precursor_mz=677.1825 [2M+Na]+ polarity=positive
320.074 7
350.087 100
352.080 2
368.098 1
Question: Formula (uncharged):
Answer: C15H21NO3S2
Question: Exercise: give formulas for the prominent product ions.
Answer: 350.087 C15H21NNaO3S2+
Question: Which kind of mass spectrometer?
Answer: Bruker timsTOF Pro 2
Question: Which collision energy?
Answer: 60 eV
Question: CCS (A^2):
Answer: 253.8
